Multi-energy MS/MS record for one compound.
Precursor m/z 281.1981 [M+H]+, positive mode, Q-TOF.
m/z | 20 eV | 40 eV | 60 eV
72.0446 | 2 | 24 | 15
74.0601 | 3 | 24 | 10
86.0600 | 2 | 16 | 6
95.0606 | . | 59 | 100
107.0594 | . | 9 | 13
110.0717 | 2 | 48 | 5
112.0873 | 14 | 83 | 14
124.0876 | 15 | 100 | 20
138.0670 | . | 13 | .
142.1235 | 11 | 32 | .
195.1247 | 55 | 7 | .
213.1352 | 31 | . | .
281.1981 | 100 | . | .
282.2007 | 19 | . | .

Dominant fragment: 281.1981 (C14H25N4O2+) at low energy, 95.0606 (C5H7N2+) at high energy.
Fragments	213.1352 C9H17N4O2+, 195.1247 C9H15N4O+, 142.1235 C8H16NO+, 138.0670 C6H8N3O+, 124.0876 C6H10N3+, 112.0873 C5H10N3+, 110.0717 C5H8N3+, 107.0594 C6H7N2+
Formula	C14H24N4O2
Smiles	N1(CC(=O)Nc2c(C)n[nH]c2C)CCOCC1(C)CC
